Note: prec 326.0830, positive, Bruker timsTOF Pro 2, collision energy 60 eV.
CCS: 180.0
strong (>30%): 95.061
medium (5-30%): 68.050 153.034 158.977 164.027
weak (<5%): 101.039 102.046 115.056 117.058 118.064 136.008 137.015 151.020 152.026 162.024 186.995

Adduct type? [M+H]+. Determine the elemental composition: C15H17Cl2N3O. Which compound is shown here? 2-(3,4-dichlorophenyl)-4-[(4-methyl-1H-pyrazol-3-yl)methyl]morpholine. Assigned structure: Cc1c[nH]nc1CN1CCOC(c2ccc(Cl)c(Cl)c2)C1.
